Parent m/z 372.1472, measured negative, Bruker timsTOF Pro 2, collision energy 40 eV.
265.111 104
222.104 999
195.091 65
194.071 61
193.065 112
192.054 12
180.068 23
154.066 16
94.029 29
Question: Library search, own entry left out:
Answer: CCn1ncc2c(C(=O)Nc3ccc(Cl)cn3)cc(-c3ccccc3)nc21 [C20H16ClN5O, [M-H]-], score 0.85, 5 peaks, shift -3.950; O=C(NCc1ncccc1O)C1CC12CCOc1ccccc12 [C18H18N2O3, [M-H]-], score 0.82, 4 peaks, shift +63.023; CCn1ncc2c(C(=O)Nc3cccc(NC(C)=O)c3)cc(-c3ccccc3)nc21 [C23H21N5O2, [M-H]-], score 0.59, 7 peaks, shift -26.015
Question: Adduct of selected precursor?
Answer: [M-H]-
Question: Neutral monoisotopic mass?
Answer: 373.1539
Question: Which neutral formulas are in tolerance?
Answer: C21H19N5O2 (+1.6 ppm), C13H23N7O4S (+3.4 ppm), C19H18F3N5 (+8.2 ppm); 74 CHNOPSFCl formulas within 10 ppm
Question: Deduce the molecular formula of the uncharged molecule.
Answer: C21H19N5O2
Question: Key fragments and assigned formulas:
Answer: 265.111 C15H13N4O-, 222.104 C14H12N3-, 194.071 C12H8N3-
Question: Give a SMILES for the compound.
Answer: CCn1ncc2c(C(=O)NCc3ccc(O)nc3)cc(-c3ccccc3)nc21
